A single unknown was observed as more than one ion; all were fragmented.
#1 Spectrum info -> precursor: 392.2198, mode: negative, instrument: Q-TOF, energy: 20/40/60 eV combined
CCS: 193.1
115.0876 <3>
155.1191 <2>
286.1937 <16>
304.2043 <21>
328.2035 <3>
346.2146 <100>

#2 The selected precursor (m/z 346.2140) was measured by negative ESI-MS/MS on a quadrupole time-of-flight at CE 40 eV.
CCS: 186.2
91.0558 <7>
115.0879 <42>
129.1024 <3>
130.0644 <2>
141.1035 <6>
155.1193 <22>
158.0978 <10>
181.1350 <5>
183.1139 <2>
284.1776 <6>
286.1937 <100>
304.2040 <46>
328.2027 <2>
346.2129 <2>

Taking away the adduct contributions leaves 347.2216 from 392.2198 as [M+HCOO]-; 347.2213 from 346.2140 as [M-H]-.
FORMULA	C19H29N3O3
FRAGMENTS	from the [M-H]- precursor, 304.2040 C17H26N3O2-, 286.1937 C17H24N3O-, 158.0978 C11H12N-, 155.1193 C8H15N2O-, 115.0879 C5H11N2O-
SMILES	CC(=O)NC(C(=O)NCC1CC(O)CN1Cc1ccccc1)C(C)C
